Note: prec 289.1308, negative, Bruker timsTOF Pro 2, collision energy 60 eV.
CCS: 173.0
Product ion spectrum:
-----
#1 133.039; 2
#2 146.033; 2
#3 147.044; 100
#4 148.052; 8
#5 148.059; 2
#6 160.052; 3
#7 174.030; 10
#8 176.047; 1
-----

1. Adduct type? [M-H]-
2. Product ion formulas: 174.030 C8H4N3O2-, 160.052 C8H6N3O-, 148.052 C7H6N3O-
3. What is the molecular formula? C14H18N4O3
4. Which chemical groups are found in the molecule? amide; tertiary amine; benzene ring; morpholine; imidazole
5. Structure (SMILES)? CC(C(=O)Nc1ccc2[nH]c(=O)[nH]c2c1)N1CCOCC1
